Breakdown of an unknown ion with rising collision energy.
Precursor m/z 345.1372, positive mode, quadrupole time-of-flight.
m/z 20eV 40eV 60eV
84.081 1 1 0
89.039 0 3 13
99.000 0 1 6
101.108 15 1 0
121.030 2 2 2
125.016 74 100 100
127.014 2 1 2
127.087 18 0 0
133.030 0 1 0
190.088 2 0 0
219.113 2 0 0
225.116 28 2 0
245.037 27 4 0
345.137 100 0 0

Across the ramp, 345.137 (C19H22ClN2O2+) is the base peak at the low end and 125.016 (C7H6Cl+) at the high end.
Adduct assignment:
[M+H]+
Predicted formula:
C19H21ClN2O2
Which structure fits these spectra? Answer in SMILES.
NCC1CCN(C(=O)c2ccccc2OCc2ccccc2Cl)C1
Which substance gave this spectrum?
1-(1-{2-[(2-chlorophenyl)methoxy]benzoyl}pyrrolidin-3-yl)methanamine
